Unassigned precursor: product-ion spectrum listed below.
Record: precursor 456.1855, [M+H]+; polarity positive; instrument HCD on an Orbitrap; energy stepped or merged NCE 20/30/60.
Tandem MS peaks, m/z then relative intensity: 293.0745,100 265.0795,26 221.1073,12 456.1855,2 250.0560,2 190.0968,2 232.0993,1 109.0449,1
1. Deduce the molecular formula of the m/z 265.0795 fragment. C16H13N2S+
2. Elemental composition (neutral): C26H25N5OS
3. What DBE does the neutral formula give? 17
4. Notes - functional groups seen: amide; benzene ring; pyridine; piperazine; thiophene; pyrazole
5. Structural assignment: Cc1nn(-c2ccccc2)c2c1-c1sc(C(=O)N3CCN(c4ccccn4)CC3)cc1CC2
6. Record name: 1-{8-METHYL-6-PHENYL-4H,5H,6H-THIENO[2,3-E]INDAZOLE-2-CARBONYL}-4-(PYRIDIN-2-YL)PIPERAZINE
